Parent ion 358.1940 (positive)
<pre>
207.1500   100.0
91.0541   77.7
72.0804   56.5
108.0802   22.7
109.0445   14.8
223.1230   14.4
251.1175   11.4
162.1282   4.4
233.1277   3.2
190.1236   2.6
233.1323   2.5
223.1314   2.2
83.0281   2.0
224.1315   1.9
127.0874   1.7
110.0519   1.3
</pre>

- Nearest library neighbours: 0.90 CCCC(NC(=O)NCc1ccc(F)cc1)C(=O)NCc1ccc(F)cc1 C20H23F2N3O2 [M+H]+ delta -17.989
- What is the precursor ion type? [M+H]+
- So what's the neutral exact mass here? 357.1853
- Possible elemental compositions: C20H24FN3O2 (+4.1 ppm), C13H32N3O4PS (+4.5 ppm), C12H28FN5O4S (+5.9 ppm), C10H28N7O5P (-6.2 ppm), C15H33FNO3PS (-10.0 ppm); 46 CHNOPSFCl formulas within 10 ppm
- Which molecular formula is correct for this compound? C20H24FN3O2
- formula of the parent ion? C20H25FN3O2+
- Exercise: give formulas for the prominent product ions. 233.1277 C13H17N2O2+, 162.1282 C11H16N+, 109.0445 C7H6F+, 108.0802 C7H10N+, 91.0541 C7H7+, 72.0804 C4H10N+
- Name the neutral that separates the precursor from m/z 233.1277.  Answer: C7H8FN
- How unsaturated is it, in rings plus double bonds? 10
- Enter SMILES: CCCC(NC(=O)NCc1ccc(F)cc1)C(=O)NCc1ccccc1
- Which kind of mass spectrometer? Bruker timsTOF Pro 2
- CE: stepped 20/40/60 eV
- Collision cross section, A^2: 189.5
